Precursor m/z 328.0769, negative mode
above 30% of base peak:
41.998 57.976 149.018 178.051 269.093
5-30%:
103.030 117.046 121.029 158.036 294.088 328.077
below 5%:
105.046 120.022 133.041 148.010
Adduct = [M-H]-
Neutral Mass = 329.0834
Candidate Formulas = C16H13ClFN5 (-0.5 ppm), C13H16FN3O4S (-1.2 ppm), C16H15N3O3S (+2.3 ppm); 33 CHNOPSFCl formulas within 5 ppm
Formula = C16H15N3O3S
Diagnostic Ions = 41.998 = cyanate
Smiles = COC(=O)c1cccc(C(=O)NC(=S)NCc2cccnc2)c1
Instrument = Orbitrap ID-X, MSn scans merged into one pseudo-MS2
Collision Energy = NCE 15/20/40/60 merged
